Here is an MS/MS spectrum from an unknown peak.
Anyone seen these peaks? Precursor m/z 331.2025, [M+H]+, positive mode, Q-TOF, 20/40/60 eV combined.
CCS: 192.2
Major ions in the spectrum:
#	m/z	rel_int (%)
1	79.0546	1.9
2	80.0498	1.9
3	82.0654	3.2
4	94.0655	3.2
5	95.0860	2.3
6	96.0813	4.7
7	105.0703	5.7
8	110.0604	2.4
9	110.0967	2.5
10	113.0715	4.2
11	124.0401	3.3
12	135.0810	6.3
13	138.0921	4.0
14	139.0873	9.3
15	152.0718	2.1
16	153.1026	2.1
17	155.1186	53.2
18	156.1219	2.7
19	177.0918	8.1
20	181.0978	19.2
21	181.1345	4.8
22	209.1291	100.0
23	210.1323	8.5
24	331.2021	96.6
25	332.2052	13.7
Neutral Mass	330.1943
Precursor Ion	C19H27N2O3+
Fragments	209.1291 C11H17N2O2+, 181.1345 C10H17N2O+, 181.0978 C9H13N2O2+, 177.0918 C11H13O2+, 155.1186 C8H15N2O+, 139.0873 C7H11N2O+, 135.0810 C9H11O+, 105.0703 C8H9+
Formula	C19H26N2O3
Smiles	Cc1ccc(OCCC(=O)N2CCC3(CC2)CNC(=O)C3)cc1C
